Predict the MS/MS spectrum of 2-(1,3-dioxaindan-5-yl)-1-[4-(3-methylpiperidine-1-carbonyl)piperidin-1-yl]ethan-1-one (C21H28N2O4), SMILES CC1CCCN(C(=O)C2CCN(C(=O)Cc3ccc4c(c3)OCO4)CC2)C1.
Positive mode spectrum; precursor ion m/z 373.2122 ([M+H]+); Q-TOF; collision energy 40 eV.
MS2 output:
mass/charge | intensity | Annotation
84.082 | 163 | C5H10N+
94.066 | 35 | C6H8N+
100.113 | 778 | C6H14N+
112.077 | 940 | C6H10NO+
135.045 | 999 | C8H7O2+
176.072 | 28 | C10H10NO2+
194.155 | 44 | C12H20NO+
211.181 | 298 | C12H23N2O+
228.102 | 69 | C14H14NO2+
355.202 | 55 | C21H27N2O3+
373.213 | 44 | C21H29N2O4+
